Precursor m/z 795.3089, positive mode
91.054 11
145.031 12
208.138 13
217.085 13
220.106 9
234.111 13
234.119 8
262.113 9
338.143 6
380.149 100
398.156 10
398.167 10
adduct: [2M+H]+
neutral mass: 397.1525
formula: C22H23NO6
groups: carboxylic acid, amide, methoxy, benzene ring
smiles: COc1cc2c(cc1OC)C(CC(=O)O)N(C(=O)C1Cc3ccccc3O1)CC2
instrument: Bruker timsTOF Pro 2
collision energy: 40 eV
ccs: 284.1
